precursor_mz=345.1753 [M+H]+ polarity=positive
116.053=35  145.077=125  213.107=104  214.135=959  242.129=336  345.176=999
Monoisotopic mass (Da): 344.1671. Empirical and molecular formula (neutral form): C18H24N4OS. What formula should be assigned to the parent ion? C18H25N4OS+. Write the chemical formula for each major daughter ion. 242.129 C14H16N3O+; 214.135 C13H16N3+; 213.107 C10H17N2OS+; 145.077 C9H9N2+; 116.053 C5H10NS+. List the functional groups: amide, tertiary amine, thioether, benzene ring, pyrrolidine, imidazole. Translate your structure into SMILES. Cn1c(CN2CCCC2C(=O)N2CCSCC2)nc2ccccc21. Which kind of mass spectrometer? Bruker timsTOF Pro 2. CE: 20 eV. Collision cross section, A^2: 184.5.
